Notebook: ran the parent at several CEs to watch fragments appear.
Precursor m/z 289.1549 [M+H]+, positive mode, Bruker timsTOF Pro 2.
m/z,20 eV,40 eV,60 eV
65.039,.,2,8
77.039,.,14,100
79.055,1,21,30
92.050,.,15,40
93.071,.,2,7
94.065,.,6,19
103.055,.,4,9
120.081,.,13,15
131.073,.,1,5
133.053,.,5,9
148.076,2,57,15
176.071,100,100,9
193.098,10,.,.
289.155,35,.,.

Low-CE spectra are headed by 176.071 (C10H10NO2+); high-CE spectra are headed by 77.039 (C6H5+).
Elemental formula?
C16H20N2O3
Which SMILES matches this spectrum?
N(C(=O)c1cccc(NC(=O)CC)c1)C1CC2CCC1O2
